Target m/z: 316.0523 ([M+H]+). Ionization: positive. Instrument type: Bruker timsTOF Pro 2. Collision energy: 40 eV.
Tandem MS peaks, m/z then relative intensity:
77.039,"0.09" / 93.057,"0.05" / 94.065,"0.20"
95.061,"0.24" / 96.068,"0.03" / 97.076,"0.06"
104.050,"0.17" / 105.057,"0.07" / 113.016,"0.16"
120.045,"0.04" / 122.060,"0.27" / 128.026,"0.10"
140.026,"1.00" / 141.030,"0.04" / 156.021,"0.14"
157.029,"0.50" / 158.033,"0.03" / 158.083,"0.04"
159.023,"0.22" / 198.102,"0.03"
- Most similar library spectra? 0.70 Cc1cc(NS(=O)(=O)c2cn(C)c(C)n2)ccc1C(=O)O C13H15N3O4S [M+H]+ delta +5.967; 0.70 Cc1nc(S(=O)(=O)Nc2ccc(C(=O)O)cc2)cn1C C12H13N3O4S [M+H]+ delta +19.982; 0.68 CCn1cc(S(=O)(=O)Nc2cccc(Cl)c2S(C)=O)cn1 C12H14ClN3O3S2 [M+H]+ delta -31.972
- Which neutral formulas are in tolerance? C12H14ClN3O3S (+1.9 ppm), C10H7F6N3O2 (+2.5 ppm), C9H9F4N3O5 (-8.9 ppm), C16H5F4N3 (+9.7 ppm); 68 CHNOPSFCl formulas within 10 ppm
- Formula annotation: C12H14ClN3O3S
- Annotated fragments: 156.021 C7H7ClNO+; 140.026 C7H7ClN+; 128.026 C6H7ClN+; 122.060 C7H8NO+; 113.016 C6H6Cl+; 104.050 C7H6N+; 95.061 C5H7N2+; 94.065 C6H8N+
- Can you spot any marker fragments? 77.039 = phenyl
- In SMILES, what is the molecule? Cc1nc(S(=O)(=O)Nc2cccc(CO)c2Cl)cn1C
